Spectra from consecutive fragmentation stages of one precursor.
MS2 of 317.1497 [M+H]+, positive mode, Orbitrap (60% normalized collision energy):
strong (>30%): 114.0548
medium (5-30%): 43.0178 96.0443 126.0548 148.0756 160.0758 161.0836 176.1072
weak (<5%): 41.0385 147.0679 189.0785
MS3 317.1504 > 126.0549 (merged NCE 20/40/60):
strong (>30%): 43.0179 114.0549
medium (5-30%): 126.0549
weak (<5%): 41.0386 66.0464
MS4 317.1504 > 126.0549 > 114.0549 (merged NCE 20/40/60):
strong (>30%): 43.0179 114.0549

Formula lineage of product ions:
C17H21N2O4+ -(C11H13NO2)-> C6H8NO2+ -(C)-> C5H8NO2+
Which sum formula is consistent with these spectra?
C17H20N2O4
Assigned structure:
COc1cccc2c1N(C(=O)COCc1cc(C)on1)CCC2
